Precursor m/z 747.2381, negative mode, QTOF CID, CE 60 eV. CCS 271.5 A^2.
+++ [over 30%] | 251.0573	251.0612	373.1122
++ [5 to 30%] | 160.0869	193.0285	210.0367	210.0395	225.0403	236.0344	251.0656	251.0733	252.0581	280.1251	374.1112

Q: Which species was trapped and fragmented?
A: [2M-H]-
Q: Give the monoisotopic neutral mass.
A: 374.1213
Q: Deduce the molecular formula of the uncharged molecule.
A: C18H19FN4O2S
Q: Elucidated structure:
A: Cc1nn(C)c2ncc(S(=O)(=O)NC3CC(c4cccc(F)c4)C3)cc12
